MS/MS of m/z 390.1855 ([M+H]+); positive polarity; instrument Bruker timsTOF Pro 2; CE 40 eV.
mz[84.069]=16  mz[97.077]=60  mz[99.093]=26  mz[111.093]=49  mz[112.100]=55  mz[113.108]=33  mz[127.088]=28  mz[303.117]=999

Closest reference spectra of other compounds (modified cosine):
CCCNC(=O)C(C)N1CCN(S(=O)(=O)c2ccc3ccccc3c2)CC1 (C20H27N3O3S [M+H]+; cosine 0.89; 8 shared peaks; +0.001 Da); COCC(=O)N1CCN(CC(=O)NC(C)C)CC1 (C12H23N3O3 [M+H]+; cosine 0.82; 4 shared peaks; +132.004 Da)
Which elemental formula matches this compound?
C20H27N3O3S
Report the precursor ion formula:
C20H28N3O3S+
Which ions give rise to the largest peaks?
303.117 C16H19N2O2S+, 112.100 C6H12N2+, 97.077 C5H9N2+
Propose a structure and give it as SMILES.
CC(C)NC(=O)C(C)N1CCN(S(=O)(=O)c2ccc3ccccc3c2)CC1
Record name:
2-[4-(naphthalene-2-sulfonyl)piperazin-1-yl]-N-(propan-2-yl)propanamide
